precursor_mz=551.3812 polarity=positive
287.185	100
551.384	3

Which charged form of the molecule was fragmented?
[2M+Na]+
What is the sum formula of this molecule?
C14H24N4O
Instrument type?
Bruker timsTOF Pro 2
CE:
20 eV
CCS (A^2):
237.9
